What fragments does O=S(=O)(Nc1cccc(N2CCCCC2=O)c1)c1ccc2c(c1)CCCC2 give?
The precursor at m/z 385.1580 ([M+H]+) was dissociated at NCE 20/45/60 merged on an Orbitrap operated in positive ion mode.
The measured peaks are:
	385.1580/1.00
	350.1445/0.04
	319.1808/0.04
	190.1101/0.35
	189.1022/0.20
	162.1151/0.13
	161.1073/0.11
	147.0916/0.06
	134.0838/0.31
	133.0760/0.09
	121.0760/0.08
	119.0729/0.05
	82.0650/0.05
